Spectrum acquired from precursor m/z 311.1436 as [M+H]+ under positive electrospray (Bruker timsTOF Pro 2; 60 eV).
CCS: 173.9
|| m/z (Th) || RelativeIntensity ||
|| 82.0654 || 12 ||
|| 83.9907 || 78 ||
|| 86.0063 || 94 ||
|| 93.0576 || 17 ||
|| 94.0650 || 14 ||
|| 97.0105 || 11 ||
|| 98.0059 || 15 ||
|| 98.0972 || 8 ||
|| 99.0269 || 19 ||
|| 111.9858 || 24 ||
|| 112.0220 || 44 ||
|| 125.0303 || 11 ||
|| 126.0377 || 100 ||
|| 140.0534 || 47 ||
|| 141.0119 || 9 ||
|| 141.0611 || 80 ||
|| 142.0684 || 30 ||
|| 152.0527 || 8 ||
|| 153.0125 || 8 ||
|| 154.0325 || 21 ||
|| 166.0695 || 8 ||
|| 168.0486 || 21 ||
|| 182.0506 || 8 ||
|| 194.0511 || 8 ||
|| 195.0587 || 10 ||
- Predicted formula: C15H22N2O3S
- Rings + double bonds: 6
- Any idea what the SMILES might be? CC(CN(C(=O)c1cnc(C(C)(C)C)s1)C1CC1)C(=O)O
